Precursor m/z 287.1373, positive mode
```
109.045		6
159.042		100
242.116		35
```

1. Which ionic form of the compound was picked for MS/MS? [M+H]+
2. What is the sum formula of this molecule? C14H17F3N2O
3. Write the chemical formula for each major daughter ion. 242.116 C13H15F3N+; 159.042 C8H6F3+; 109.045 C7H6F+
4. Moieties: amide; tertiary amine; benzene ring; piperidine; trifluoromethyl
5. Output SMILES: NC(=O)C1CCCCN1Cc1ccccc1C(F)(F)F
6. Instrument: Bruker timsTOF Pro 2
7. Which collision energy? 40 eV
8. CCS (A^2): 157.8
